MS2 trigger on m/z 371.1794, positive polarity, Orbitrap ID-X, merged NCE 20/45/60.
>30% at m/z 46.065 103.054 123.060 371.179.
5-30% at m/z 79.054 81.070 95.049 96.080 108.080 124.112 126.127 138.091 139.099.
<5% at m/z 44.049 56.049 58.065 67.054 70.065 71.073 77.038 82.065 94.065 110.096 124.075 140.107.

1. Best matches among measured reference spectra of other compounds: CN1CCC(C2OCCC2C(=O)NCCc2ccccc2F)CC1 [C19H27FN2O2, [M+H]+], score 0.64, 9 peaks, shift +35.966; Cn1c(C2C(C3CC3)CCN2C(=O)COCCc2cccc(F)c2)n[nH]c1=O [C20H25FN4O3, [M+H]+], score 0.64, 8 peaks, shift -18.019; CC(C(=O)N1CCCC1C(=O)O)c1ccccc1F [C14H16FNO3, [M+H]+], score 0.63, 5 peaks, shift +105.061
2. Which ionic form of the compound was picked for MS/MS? [M+H]+
3. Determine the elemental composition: C18H27FN2O3S
4. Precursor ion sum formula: C18H28FN2O3S+
5. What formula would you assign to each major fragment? 138.091 C8H12NO+; 124.112 C8H14N+; 123.060 C8H8F+; 103.054 C8H7+; 46.065 C2H8N+
6. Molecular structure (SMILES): CN(C)C1CCC2C(C1)OCCN2S(=O)(=O)CCc1ccc(F)cc1
